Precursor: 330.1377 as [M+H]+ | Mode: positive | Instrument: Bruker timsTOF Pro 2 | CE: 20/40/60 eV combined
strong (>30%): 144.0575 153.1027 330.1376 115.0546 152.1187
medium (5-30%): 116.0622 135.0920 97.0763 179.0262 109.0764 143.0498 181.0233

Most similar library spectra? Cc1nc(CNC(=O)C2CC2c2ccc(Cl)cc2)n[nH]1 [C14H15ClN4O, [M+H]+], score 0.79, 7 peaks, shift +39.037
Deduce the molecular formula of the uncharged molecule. C18H20ClN3O
Formula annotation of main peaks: 179.0262 C10H8ClO+; 152.1187 C8H14N3+; 143.0498 C10H7O+; 135.0920 C8H11N2+; 116.0622 C9H8+; 115.0546 C9H7+; 109.0764 C6H9N2+; 97.0763 C5H9N2+
Identify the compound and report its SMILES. Cc1cc(C)n(C2CN(C(=O)C3CC3c3ccc(Cl)cc3)C2)n1
Name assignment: rac-1-{1-[(1R,2R)-2-(4-chlorophenyl)cyclopropanecarbonyl]azetidin-3-yl}-3,5-dimethyl-1H-pyrazole
